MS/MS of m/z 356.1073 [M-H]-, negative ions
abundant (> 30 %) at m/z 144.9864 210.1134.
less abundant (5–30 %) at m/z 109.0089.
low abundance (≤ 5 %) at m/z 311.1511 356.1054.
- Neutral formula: C17H21ClFNO4
- Assign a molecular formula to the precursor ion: C17H20ClFNO4-
- Fragment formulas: 210.1134 C11H16NO3-; 144.9864 C6H3ClFO-
- Present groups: carboxylic acid, amide, benzene ring, piperidine, aryl fluoride, aryl chloride
- Which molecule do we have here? 3-{1-[3-(2-chloro-4-fluorophenoxy)propanoyl]piperidin-3-yl}propanoic acid
- Identify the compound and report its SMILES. O=C(O)CCC1CCCN(C(=O)CCOc2ccc(F)cc2Cl)C1
- Instrument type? Bruker timsTOF Pro 2
- CE: stepped 20/40/60 eV
- CCS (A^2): 188.5
